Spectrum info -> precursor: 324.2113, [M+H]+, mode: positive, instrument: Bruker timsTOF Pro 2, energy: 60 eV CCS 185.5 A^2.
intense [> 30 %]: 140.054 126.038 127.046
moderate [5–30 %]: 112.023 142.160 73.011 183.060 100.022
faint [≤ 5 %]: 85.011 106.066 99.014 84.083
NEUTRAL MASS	323.2031
FORMULA	C17H29N3OS
SMILES	Cc1cnc(C(C)CNC(=O)N2CCC(C(C)(C)C)CC2)s1
NAME	4-tert-butyl-N-[2-(5-methyl-1,3-thiazol-2-yl)propyl]piperidine-1-carboxamide
